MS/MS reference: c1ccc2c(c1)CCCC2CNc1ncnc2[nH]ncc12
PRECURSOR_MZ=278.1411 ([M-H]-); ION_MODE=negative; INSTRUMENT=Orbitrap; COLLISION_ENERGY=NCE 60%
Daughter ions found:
134.0466 : 100 C5H4N5-
107.0358 : 59
117.0201 : 27 C5HN4-
146.0467 : 21 C6H4N5-
118.0278 : 12 C5H2N4-
65.0141 : 6
